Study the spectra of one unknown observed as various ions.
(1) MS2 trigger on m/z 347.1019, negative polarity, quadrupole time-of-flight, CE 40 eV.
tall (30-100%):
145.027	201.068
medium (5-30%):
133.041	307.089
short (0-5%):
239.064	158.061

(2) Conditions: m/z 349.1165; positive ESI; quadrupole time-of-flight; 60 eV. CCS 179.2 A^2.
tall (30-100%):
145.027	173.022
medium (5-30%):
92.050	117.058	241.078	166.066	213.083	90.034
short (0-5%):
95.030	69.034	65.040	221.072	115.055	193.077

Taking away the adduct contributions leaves 348.1092 from 347.1019 as [M-H]-; 348.1092 from 349.1165 as [M+H]+.
{"formula": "C18H15F3N2O2", "fragments": "from the [M+H]+ precursor, 173.022 C8H4F3O+; 145.027 C7H4F3+; 117.058 C8H7N+; 90.034 C6H4N+; 69.034 C4H5O+", "smiles": "O=C(Nc1cccc(NC(=O)C2CC2)c1)c1ccccc1C(F)(F)F"}
